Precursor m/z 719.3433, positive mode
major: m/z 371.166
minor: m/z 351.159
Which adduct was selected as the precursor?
[2M+Na]+
Top-ranked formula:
C18H22F2N4O
Instrument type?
Bruker timsTOF Pro 2
Which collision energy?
40 eV
Collision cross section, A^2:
263.1
